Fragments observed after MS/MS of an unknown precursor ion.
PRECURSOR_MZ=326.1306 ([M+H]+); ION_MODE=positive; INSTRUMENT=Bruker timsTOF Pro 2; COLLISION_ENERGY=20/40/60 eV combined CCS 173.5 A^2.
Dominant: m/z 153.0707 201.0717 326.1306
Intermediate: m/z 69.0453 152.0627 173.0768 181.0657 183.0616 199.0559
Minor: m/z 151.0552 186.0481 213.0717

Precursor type [M+H]+; M(neutral) = 326.1306 - 1.0073 = 325.1233 Da.
Formula: C18H16FN3O2, +2.1 ppm, RDBE 12 (one of 46 candidates at 10 ppm).
With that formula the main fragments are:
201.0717 C13H10FO+, loss of C5H7N3O
199.0559 C13H8FO+, loss of C5H9N3O
183.0616 C13H8F+, loss of C5H9N3O2
173.0768 C12H10F+, loss of C6H7N3O2
69.0453 C3H5N2+, loss of C15H12FNO2
Substructures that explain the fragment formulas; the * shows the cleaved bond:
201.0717 *Cc1ccccc1Oc1ccccc1F
199.0559 *Cc1ccccc1Oc1ccccc1F
69.0453 *n1ccnc1
Assigned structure O=C(Cn1ccnc1)NCc1ccccc1Oc1ccccc1F; molecular formula C18H16FN3O2.
Closely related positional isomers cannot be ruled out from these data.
